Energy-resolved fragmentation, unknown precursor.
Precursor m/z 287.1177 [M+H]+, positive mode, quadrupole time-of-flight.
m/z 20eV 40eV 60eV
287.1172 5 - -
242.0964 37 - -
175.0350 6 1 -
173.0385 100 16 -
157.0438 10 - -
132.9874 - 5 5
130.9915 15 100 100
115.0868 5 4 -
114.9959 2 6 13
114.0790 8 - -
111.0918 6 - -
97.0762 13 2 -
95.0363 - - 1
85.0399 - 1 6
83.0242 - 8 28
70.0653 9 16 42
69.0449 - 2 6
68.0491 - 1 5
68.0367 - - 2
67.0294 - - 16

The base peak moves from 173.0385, C6H9N2O2S+, at the lowest energy to 130.9915, C3H3N2O2S+, at the highest.
Question: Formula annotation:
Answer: C11H18N4O3S
Question: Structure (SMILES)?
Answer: CC(C)n1cc(S(=O)(=O)N(CC(N)=O)C2CC2)cn1
